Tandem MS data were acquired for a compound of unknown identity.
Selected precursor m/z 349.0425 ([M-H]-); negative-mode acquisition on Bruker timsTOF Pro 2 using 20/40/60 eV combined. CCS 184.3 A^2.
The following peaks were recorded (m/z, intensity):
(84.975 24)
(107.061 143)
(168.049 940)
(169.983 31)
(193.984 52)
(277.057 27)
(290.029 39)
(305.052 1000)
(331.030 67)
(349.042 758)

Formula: C16H15ClN2O3S
Smiles: CC1(C(=O)O)CCCN1C(=O)c1csc(-c2ccc(Cl)cc2)n1
